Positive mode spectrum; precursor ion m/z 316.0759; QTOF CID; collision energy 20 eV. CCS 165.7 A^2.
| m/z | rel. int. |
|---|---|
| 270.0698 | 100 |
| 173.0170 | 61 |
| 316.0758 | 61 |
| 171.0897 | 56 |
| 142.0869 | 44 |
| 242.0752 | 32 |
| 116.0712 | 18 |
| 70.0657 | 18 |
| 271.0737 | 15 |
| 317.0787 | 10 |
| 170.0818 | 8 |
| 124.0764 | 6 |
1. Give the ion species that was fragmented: [M+H]+
2. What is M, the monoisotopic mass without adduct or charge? 315.0674
3. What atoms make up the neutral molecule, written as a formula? C14H15ClFNO4
4. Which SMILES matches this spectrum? CC(Oc1ccc(F)cc1Cl)C(=O)N1CCCC1C(=O)O
